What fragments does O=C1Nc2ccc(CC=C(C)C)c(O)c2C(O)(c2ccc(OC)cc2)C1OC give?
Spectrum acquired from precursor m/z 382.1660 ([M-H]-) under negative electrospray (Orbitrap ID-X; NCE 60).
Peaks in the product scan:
| m/z | rel. int. |
|---|---|
| 93.0341 | 195 |
| 120.0449 | 96 |
| 147.0321 | 75 |
| 151.0394 | 112 |
| 176.1072 | 65 |
| 202.0868 | 137 |
| 215.0332 | 60 |
| 239.0575 | 118 |
| 240.0655 | 81 |
| 242.0815 | 88 |
| 252.0649 | 150 |
| 254.0808 | 130 |
| 274.0499 | 65 |
| 278.0805 | 53 |
| 293.1044 | 167 |
| 294.1118 | 999 |
| 308.1270 | 111 |
| 310.1426 | 156 |
